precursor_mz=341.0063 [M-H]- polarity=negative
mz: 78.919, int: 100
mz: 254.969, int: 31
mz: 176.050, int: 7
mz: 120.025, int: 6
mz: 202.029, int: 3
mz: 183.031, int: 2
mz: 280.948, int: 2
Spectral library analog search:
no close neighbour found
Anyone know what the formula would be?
C12H12BrFN4O2
What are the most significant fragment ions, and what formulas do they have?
254.969 C8H5BrFN4-, 78.919 Br-
Neutral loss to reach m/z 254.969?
C4H6O2
Functional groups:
amide, methoxy, benzene ring, aryl fluoride, aryl bromide
Annotated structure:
COC(C)C(=O)Nc1nc(-c2ccc(Br)cc2F)n[nH]1
MS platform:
Bruker timsTOF Pro 2
CE:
60 eV
Collision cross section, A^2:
171.1
